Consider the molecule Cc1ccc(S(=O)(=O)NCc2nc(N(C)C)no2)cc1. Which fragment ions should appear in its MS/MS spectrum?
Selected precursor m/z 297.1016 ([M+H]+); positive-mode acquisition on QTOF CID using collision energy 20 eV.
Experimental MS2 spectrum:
m/z (Th);Intensity;assignment
91.055;21;C7H7+
126.067;8;C5H8N3O+
127.062;3;C4H7N4O+
141.078;8;C5H9N4O+
142.086;100;
155.017;42;C7H7O2S+
184.042;2;C8H10NO2S+
297.102;16;C12H17N4O3S+
Collision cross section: 165.7
